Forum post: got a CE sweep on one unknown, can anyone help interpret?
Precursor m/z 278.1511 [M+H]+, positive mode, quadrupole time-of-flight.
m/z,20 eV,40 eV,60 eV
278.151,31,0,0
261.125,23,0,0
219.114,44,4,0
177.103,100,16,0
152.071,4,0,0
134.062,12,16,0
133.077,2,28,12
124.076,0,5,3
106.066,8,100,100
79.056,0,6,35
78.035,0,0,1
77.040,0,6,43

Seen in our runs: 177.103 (C10H13N2O+) tops the low-energy scan, 106.066 (C7H8N+) tops the high-energy scan.
fragments	261.125 C14H17N2O3+, 219.114 C12H15N2O2+, 177.103 C10H13N2O+, 134.062 C8H8NO+, 133.077 C8H9N2+, 106.066 C7H8N+, 77.040 C6H5+
formula	C14H19N3O3
smiles	Cc1cnc(C(=O)N2CCOCC2CC(N)=O)c(C)c1
